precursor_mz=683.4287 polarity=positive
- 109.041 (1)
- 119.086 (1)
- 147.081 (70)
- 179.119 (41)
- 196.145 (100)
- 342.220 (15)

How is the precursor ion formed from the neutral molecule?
[2M+H]+
MolecularFormula:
C20H27N3O2
Give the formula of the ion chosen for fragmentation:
C40H55N6O4+
Assign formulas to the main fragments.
196.145 C10H18N3O+, 179.119 C10H15N2O+, 147.081 C10H11O+
Annotated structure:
n1c(C(=O)NC2CCOc3c(C)cccc32)cc(C)n1C(CC)CC
Instrument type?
Bruker timsTOF Pro 2
CE:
40 eV
CCS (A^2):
275.1
